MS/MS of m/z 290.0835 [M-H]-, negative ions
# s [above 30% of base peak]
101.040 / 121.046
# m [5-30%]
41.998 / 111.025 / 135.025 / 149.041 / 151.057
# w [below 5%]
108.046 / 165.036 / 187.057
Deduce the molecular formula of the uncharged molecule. C15H14FNO4
Product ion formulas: 151.057 C9H8FO-; 135.025 C8H4FO-; 121.046 C8H6F-; 101.040 C8H5-; 41.998 CNO-
What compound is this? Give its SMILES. Cc1c(C(=O)N2CCCC2C(=O)O)oc2c(F)cccc12
MS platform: Orbitrap ID-X
Collision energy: 60% (normalized)
